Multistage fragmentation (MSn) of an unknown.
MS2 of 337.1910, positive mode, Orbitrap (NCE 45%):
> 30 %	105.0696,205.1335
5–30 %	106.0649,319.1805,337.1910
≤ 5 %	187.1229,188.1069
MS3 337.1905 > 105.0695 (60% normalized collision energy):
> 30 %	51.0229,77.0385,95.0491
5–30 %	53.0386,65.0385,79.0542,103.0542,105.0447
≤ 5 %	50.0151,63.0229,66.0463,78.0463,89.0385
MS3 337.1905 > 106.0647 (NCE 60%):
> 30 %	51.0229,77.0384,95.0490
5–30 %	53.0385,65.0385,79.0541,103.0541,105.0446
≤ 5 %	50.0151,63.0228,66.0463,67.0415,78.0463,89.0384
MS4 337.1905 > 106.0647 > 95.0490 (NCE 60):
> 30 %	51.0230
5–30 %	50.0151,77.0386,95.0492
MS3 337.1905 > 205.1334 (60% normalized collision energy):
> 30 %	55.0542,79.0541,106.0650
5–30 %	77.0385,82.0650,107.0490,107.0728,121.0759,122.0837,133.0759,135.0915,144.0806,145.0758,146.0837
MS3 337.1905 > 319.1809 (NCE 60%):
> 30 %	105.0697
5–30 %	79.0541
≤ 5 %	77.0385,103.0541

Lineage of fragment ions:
C21H25N2O2+ -(C13H16N2O2)-> C8H9+
C21H25N2O2+ -(C14H17NO2)-> C7H8N+
C21H25N2O2+ -(C9H8O)-> C12H17N2O+
C21H25N2O2+ -(H2O)-> C21H23N2O+
Which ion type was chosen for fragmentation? [M+H]+. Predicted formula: C21H24N2O2. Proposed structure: Cc1cccc(CC(=O)Nc2ccc(C)c(N3CCCCC3=O)c2)c1.
